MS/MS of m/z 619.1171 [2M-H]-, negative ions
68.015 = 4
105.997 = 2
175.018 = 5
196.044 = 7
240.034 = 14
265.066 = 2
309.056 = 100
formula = C13H14N2O5S
smiles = S(=O)(=O)(NC(C)c1ccon1)c1ccc(C)c(C(=O)O)c1
instrument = Bruker timsTOF Pro 2
collision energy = 20/40/60 eV combined
ccs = 223.9
